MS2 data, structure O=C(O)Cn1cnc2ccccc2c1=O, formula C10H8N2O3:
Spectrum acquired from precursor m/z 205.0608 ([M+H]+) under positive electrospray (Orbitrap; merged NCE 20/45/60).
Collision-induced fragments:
65.0383 (6)
92.0491 (15)
95.0488 (2)
104.0491 (5)
120.0440 (9)
129.0443 (6) (C8H5N2+)
130.0284 (9) (C8H4NO+)
132.0441 (4)
147.0549 (71) (C8H7N2O+)
148.0389 (7)
205.0606 (100) (C10H9N2O3+)
